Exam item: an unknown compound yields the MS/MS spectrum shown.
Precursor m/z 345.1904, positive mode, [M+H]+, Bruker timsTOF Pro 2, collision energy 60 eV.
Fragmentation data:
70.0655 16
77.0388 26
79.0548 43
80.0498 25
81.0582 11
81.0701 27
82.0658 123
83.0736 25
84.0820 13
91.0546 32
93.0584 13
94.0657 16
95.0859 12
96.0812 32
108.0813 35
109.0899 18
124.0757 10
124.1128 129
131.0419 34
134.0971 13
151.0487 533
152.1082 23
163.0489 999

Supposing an [M+H]+ ion, M works out to 345.1904 - 1.0073 = 344.1831 Da.
Q: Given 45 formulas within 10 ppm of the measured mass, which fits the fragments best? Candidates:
C16H23F3N4O +2.1 ppm, 100%
C14H20N10O +2.8 ppm, 100%
C14H28N6S2 +4.2 ppm, 98%
C13H24N6O5 +6.7 ppm, 98%
C15H25FN4O4 -8.3 ppm, 98%
Fragment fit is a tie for C16H23F3N4O and C14H20N10O. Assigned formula C16H23F3N4O (+2.1 ppm, RDBE 6).
Fragment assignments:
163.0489 C6H6F3N2+, loss of C10H18N2O
151.0487 C5H6F3N2+, loss of C11H18N2O
131.0419 C5H5F2N2+, loss of C11H19FN2O
124.1128 C8H14N+, loss of C8H10F3N3O
108.0813 C7H10N+, loss of C9H14F3N3O
96.0812 C6H10N+, loss of C10H14F3N3O
91.0546 C7H7+, loss of C9H17F3N4O
82.0658 C5H8N+, loss of C11H16F3N3O
79.0548 C6H7+, loss of C10H17F3N4O
Structural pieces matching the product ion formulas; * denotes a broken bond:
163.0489 *Cc1nccn1CC(F)(F)F
151.0487 *c1nccn1CC(F)(F)F
124.1128 *C1CCCNC1C1CC1
108.0813 *CCCNC(*)C1CC1
Conclusion: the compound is CN(Cc1nccn1CC(F)(F)F)C(=O)C1CCCNC1C1CC1, formula C16H23F3N4O.
